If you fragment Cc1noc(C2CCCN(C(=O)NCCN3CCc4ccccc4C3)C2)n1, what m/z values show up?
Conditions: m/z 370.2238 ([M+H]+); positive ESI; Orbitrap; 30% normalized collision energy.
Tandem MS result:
203.1178 999 C12H15N2O+
237.1345 126 C11H17N4O2+
168.1130 107 C8H14N3O+
119.0852 23 C9H11+
